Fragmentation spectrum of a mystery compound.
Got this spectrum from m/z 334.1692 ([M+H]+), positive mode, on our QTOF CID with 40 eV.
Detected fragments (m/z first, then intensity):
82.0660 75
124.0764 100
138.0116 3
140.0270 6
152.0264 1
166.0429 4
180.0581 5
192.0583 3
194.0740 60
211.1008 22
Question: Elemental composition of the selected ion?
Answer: C18H25ClN3O+
Question: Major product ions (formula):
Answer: 194.0740 C11H13ClN+, 124.0764 C7H10NO+, 82.0660 C5H8N+
Question: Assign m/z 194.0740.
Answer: C11H13ClN+
Question: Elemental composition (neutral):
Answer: C18H24ClN3O
Question: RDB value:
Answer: 8
Question: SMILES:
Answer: Cc1noc(C)c1C(C)NCC1CCN(c2ccccc2Cl)C1
